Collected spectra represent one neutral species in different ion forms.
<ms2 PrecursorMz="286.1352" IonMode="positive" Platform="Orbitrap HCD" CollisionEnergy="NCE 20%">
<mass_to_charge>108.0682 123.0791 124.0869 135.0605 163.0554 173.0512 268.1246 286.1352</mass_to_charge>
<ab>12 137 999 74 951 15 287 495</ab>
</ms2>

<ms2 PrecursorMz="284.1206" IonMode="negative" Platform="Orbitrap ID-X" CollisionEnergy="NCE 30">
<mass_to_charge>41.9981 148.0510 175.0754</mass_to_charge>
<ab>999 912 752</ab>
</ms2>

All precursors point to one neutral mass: 285.1279 from 286.1352 as [M+H]+, 285.1279 from 284.1206 as [M-H]-.
{"formula": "C16H16FN3O", "fragments": "from the [M-H]- precursor, 175.0754 C9H9N3O-; 148.0510 C7H6N3O-; 41.9981 CNO-", "smiles": "n1cnc(CNC(=O)C2CC2c2ccc(F)cc2)cc1C"}
